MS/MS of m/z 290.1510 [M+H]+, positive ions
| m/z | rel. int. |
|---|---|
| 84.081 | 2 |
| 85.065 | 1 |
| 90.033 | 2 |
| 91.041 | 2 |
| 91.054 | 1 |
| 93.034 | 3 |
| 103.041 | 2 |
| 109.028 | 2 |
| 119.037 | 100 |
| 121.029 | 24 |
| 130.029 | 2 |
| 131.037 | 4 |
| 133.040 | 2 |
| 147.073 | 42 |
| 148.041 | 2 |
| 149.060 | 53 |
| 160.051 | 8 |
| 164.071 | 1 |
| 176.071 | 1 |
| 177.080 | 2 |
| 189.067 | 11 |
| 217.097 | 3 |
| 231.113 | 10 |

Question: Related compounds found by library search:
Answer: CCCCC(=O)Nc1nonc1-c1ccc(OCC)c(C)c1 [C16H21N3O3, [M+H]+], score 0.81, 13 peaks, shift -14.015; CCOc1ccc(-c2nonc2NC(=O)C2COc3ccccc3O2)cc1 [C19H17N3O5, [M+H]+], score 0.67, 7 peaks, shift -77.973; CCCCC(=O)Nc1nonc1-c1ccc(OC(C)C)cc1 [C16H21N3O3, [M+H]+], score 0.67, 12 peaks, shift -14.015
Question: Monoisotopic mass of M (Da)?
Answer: 289.1426
Question: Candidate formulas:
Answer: C15H19N3O3 (+3.7 ppm), C11H23F3NO2P (+6.5 ppm), C8H16FN9O2 (+9.1 ppm), C15H22ClF2N (+9.8 ppm); 21 CHNOPSFCl formulas within 10 ppm
Question: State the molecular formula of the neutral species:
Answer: C15H19N3O3
Question: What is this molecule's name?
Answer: N-[4-(4-ethoxyphenyl)-1,2,5-oxadiazol-3-yl]-3-methylbutanamide
Question: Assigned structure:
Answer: CCOc1ccc(-c2nonc2NC(=O)CC(C)C)cc1
Question: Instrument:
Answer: Bruker timsTOF Pro 2
Question: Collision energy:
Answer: 40 eV
Question: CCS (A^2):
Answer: 171.3
